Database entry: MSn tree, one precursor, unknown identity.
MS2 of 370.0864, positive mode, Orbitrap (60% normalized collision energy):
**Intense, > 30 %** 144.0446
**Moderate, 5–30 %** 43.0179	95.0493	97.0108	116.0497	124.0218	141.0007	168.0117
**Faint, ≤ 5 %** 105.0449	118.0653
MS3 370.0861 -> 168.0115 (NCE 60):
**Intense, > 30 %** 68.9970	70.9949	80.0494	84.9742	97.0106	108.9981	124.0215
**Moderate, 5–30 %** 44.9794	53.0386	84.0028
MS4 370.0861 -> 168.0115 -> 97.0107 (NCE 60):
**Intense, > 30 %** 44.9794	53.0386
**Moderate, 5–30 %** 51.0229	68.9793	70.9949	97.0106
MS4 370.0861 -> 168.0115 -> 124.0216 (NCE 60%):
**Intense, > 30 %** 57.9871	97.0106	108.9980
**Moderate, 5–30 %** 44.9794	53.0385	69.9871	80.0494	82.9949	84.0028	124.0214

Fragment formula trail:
C18H16N3O4S+ -(C11H10N2O2)-> C7H6NO2S+ -(CO2)-> C6H6NS+
Q: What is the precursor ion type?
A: [M+H]+
Q: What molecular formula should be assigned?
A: C18H15N3O4S
Q: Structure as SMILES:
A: CC(=NNC(=O)c1c(-c2ccccc2)noc1C)c1ccc(C(=O)O)s1
